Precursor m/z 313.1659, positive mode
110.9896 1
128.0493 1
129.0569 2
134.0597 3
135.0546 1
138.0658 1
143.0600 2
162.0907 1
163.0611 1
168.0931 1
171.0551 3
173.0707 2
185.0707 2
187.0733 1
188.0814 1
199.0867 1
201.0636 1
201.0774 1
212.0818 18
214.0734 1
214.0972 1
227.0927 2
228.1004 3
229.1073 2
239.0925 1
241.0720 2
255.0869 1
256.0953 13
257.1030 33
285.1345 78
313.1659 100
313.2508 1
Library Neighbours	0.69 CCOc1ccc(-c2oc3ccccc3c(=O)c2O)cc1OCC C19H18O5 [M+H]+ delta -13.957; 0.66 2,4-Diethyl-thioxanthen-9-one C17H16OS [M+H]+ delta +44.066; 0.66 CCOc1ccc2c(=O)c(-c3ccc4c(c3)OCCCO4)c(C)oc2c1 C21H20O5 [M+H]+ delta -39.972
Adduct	[M+H]+
Formula	C17H20N4O2
Precursor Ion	C17H21N4O2+
Neutral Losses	C2H4 (ethylene) to 285.1345
Groups	benzene ring, pyrazole
Smiles	n1nc(OCC)c2nn(-c3ccc(OCC)cc3)c(C)c2c1C
Name	7-ethoxy-2-(4-ethoxyphenyl)-3,4-dimethyl-2H-pyrazolo[3,4-d]pyridazine
Instrument	Orbitrap ID-X
Collision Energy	stepped or merged NCE 20/45/60
